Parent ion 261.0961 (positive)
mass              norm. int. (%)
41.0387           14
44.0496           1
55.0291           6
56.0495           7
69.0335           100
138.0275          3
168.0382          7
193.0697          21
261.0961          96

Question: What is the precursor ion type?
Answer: [M+H]+
Question: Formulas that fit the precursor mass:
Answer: C10H11F3N4O (+1.3 ppm), C9H18F2O4S (-2.2 ppm), C7H12F4N4O2 (-3.1 ppm), C8H16N6S2 (+4.0 ppm), C7H13ClN8O (-4.8 ppm); 11 CHNOPSFCl formulas within 5 ppm
Question: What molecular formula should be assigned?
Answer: C10H11F3N4O
Question: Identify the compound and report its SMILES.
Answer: O=C(C1CC1)N1CCn2c(nnc2C(F)(F)F)C1
Question: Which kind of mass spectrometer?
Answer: Orbitrap ID-X, MSn scans merged into one pseudo-MS2
Question: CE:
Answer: NCE 20/30/40/60 merged
